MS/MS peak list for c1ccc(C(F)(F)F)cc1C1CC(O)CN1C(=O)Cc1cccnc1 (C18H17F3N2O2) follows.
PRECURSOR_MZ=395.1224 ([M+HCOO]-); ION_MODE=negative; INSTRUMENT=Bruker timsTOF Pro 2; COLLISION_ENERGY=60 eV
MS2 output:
92.051 100
118.030 41
145.027 13
120.043 7
192.063 6
84.009 5
228.064 4
Ion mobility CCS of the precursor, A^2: 188.9
